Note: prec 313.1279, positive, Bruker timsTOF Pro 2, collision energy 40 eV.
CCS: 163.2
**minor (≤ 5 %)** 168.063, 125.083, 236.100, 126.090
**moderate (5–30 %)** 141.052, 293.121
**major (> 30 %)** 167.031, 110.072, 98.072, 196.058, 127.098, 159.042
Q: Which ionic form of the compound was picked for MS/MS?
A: [M+H]+
Q: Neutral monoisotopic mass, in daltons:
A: 312.1198
Q: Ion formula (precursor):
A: C14H16F3N4O+
Q: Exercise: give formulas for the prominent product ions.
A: 293.121 C14H15F2N4O+, 196.058 C10H8F2NO+, 167.031 C9H5F2O+, 159.042 C8H6F3+, 141.052 C8H7F2+, 127.098 C5H11N4+, 110.072 C5H8N3+, 98.072 C4H8N3+
Q: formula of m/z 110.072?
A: C5H8N3+
Q: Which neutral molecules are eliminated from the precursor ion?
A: FH (hydrogen fluoride) to 293.121
Q: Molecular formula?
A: C14H15F3N4O
Q: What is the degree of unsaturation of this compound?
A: 8
Q: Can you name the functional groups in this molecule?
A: amide; benzene ring; trifluoromethyl
Q: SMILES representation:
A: Cc1nnc(CNC(=O)Cc2cccc(C(F)(F)F)c2)n1C
